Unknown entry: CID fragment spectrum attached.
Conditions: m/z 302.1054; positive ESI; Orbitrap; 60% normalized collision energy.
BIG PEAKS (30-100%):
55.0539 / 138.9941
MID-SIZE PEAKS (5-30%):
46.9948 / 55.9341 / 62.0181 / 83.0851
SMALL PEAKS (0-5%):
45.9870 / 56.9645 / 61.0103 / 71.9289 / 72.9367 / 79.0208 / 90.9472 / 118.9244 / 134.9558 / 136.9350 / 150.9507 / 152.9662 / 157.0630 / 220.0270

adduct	[M+H]+
neutral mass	301.0982
precursor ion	C16H17ClN3O+
fragments	220.0270 C10H7ClN3O+; 83.0851 C6H11+; 55.0539 C4H7+
formula	C16H16ClN3O
rdbe	10
groups	aniline nitrogen, nitrile, benzene ring, aryl chloride
smiles	N#Cc1nc(-c2ccccc2Cl)oc1NC1CCCCC1
